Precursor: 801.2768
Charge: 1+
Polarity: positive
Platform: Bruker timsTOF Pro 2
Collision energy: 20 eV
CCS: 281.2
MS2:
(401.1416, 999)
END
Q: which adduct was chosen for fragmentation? [2M+H]+
Neutral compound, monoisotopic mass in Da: 400.1336
So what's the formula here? C23H17FN4O2
